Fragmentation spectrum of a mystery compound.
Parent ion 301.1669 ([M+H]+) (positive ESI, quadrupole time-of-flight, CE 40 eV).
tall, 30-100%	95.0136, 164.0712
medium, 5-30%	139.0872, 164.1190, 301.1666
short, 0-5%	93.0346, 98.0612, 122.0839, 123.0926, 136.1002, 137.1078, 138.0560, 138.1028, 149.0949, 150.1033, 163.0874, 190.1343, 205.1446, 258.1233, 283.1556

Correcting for [M+H]+, the parent compound comes out at 301.1669 - 1.0073 = 300.1596 Da.
24 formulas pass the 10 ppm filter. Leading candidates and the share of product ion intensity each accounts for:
C13H21FN4O3 -0.5 ppm, 98%
C8H22ClFN8O +2.4 ppm, 90%
C16H20N4O2 +3.3 ppm, 98%
C13H24N4O2S -7.9 ppm, 97%
Tie-break: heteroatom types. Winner C16H20N4O2 (+3.3 ppm, RDBE 9); runner-up C13H21FN4O3 needs more element kinds.
Sub-formulas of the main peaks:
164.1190 C9H14N3+, loss of C7H7NO2
164.0712 C9H10NO2+, loss of C7H11N3
139.0872 C7H11N2O+, loss of C9H10N2O
138.0560 C7H8NO2+, loss of C9H13N3
137.1078 C8H13N2+, loss of C8H8N2O2
123.0926 C7H11N2+, loss of C9H10N2O2
95.0136 C5H3O2+, loss of C11H18N4
The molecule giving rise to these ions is o1cccc1C(=O)N1CCN(c2cc(CC)nc(C)n2)CC1 (C16H20N4O2).
